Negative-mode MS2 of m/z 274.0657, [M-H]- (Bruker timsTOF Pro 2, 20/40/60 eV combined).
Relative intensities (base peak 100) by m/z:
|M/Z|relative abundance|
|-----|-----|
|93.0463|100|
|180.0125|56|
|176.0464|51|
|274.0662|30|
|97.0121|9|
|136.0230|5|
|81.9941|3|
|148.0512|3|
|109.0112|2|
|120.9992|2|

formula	C13H13N3O2S
fragments	180.0125 C8H6NO2S-, 176.0464 C8H6N3O2-, 136.0230 C7H6NS-, 97.0121 C5H5S-, 93.0463 C5H5N2-
smiles	Cc1ccc(C(=O)NCC(=O)Nc2ccncc2)s1
name	2-[(5-methylthiophen-2-yl)formamido]-N-(pyridin-4-yl)acetamide
